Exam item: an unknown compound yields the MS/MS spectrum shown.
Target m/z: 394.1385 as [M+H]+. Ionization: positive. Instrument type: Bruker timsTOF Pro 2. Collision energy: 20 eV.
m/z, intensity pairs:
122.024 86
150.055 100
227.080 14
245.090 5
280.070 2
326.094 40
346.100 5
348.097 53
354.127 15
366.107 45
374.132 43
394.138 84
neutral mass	393.1300
fragments	374.132 C19H18F2N3O3+; 366.107 C17H15F3N3O3+; 348.097 C17H13F3N3O2+; 150.055 C8H8NO2+; 122.024 C6H4NO2+
neutral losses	FH (hydrogen fluoride) to 374.132, C2H4 (ethylene) to 366.107, C2H6O (ethanol) to 348.097
formula	C19H18F3N3O3
smiles	CCOc1ncccc1C(=O)Nc1ccc(NC(=O)C2CC2)cc1C(F)(F)F
